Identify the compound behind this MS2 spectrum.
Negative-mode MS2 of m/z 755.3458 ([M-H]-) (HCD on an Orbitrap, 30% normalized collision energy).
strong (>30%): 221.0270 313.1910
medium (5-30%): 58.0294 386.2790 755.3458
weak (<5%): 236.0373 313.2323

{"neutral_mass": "756.3557", "precursor_ion": "C42H51N4O7S-", "fragments": "221.0270 C11H9O3S-, 58.0294 C2H4NO-", "formula": "C42H52N4O7S", "rdbe": "19", "smiles": "COc1ccc2cc(S(=O)(=O)NC(CC(=O)NC(Cc3ccc(CN4C(C)CCCC4C)cc3)C(=O)N(C)C(C)C)c3ccc4c(c3)OCO4)ccc2c1"}
